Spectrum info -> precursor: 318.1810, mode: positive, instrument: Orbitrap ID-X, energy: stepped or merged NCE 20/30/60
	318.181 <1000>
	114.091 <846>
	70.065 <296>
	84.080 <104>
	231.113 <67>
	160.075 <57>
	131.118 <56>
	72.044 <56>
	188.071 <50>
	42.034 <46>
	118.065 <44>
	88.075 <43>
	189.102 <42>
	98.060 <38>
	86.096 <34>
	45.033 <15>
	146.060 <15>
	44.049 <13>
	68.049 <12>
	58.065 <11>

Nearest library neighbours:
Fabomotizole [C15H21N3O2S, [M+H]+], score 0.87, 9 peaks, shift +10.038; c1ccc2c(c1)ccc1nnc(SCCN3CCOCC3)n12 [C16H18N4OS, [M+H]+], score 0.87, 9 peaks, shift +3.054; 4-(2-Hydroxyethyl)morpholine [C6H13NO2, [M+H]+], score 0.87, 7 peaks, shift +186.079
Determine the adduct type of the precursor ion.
[M+H]+
Monoisotopic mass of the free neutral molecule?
317.1739
Formula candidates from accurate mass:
C17H23N3O3 (-0.7 ppm), C8H25FN7O3P (-1.0 ppm), C13H27F3NO2P (+1.8 ppm); 14 CHNOPSFCl formulas within 5 ppm
Neutral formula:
C17H23N3O3
Which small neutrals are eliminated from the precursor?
C4H9NO (morpholine) to 231.113
Substructure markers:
70.065 = pyrrolinium (proline/pyrrolidine immonium)
Proposed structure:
Cc1ccc(N2C(=O)CC(NCCN3CCOCC3)C2=O)cc1
